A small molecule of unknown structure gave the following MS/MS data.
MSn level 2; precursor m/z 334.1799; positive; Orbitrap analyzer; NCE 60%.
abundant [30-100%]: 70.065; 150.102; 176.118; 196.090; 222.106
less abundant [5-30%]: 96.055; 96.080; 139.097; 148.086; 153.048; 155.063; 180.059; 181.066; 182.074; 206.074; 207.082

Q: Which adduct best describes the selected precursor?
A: [M+H]+
Q: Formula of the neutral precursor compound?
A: C15H23N7S
Q: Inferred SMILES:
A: CSc1nc(CC)cc(N2CCN(CCn3nccn3)CC2)n1
